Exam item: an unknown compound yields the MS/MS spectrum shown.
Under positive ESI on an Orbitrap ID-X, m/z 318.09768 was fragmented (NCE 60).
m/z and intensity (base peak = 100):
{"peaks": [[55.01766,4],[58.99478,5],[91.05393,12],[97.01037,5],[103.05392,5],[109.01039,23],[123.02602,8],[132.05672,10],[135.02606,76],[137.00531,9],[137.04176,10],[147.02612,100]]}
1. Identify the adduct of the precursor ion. [M+H]+
2. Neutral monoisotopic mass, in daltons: 317.0908
3. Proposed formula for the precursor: C17H20NOS2+
4. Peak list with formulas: 147.02612 C9H7S+; 137.04176 C8H9S+; 137.00531 C7H5OS+; 135.02606 C8H7S+; 123.02602 C7H7S+; 109.01039 C6H5S+; 97.01037 C5H5S+; 58.99478 C2H3S+
5. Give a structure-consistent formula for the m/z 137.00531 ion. C7H5OS+
6. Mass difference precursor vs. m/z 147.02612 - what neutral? C8H13NOS
7. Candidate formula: C17H19NOS2
8. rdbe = 9
9. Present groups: amide, thioether, benzene ring, thiophene
10. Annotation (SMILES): c1(C(=O)NCC2(c3ccsc3)CC2)ccccc1SCC
